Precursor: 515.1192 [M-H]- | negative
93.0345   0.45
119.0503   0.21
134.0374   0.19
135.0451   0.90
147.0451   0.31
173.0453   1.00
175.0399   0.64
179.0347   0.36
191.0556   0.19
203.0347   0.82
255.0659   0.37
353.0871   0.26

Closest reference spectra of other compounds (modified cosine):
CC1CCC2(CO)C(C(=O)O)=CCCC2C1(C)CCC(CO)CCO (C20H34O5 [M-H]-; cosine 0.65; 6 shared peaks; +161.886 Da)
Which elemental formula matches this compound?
C25H24O12
Fragment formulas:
203.0347 C11H7O4-, 175.0399 C10H7O3-, 173.0453 C7H9O5-, 135.0451 C8H7O2-, 93.0345 C6H5O-
Substructure-indicative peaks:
191.0556 = quinate; 179.0347 = caffeate
Proposed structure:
O=C(C=Cc1ccc(O)c(O)c1)OC1C(O)CC(OC(=O)C=Cc2ccc(O)c(O)c2)(C(=O)O)CC1O
Give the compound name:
1,4-Dicaffeoylquinic acid
MS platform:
Orbitrap ID-X, MSn scans merged into one pseudo-MS2
CE:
stepped or merged NCE 20/30/40/60
